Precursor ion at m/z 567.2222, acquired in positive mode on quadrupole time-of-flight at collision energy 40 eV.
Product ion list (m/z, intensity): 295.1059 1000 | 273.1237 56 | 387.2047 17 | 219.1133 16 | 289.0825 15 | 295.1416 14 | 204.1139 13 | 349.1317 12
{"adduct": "[2M+Na]+", "formula": "C15H16N2O3", "fragments": "295.1059 C15H16N2NaO3+", "name": "3-methyl-N-(oxolan-3-yl)-N-phenyl-1,2-oxazole-5-carboxamide", "smiles": "Cc1cc(C(=O)N(c2ccccc2)C2CCOC2)on1"}
